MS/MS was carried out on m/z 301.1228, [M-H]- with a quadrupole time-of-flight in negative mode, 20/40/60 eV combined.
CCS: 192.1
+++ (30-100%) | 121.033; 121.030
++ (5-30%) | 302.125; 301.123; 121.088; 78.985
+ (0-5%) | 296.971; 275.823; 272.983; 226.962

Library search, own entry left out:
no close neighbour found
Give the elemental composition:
C13H22N2O4S
Functional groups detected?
amide; lactam; sulfone
Putative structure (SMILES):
N(C(=O)C(C)(C)S(C)(=O)=O)C1CC(=O)N(C2CC2C)C1
